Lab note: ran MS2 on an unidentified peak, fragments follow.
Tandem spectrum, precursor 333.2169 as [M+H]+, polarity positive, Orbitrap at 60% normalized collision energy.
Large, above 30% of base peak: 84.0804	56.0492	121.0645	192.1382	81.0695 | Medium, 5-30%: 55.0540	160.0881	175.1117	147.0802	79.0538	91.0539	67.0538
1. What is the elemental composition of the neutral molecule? C19H28N2O3
2. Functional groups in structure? alcohol, methoxy, urea, benzene ring, piperidine
3. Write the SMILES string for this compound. COc1cccc(C2CCN(C(=O)NC3CCC(O)CC3)CC2)c1
